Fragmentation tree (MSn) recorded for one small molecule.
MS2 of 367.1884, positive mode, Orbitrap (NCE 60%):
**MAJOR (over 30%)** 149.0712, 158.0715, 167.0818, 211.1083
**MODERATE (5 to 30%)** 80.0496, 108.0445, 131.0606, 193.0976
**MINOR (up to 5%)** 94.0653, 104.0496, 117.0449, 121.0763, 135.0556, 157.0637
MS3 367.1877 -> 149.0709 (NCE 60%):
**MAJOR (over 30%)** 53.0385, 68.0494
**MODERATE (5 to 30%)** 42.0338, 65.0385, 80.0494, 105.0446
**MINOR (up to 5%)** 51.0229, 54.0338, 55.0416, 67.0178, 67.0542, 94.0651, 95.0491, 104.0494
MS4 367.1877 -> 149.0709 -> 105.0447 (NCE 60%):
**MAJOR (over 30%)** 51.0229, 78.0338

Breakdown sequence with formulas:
C19H23N6O2+ -(C11H14N4O)-> C8H9N2O+ -(C2H4O)-> C6H5N2+
1. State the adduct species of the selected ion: [M+H]+
2. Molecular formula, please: C19H22N6O2
3. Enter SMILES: CC1Cc2c(C(=O)NCc3cccnc3-n3ccnc3)nn(C)c2C(C)O1
